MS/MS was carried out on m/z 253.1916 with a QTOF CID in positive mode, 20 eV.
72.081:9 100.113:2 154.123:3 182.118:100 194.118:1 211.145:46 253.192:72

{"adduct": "[M+H]+", "formula": "C14H24N2O2", "precursor_ion": "C14H25N2O2+", "rdbe": "4", "smiles": "CC(C)N1CC(C(=O)N2CCC(C)(C)C2)CC1=O"}
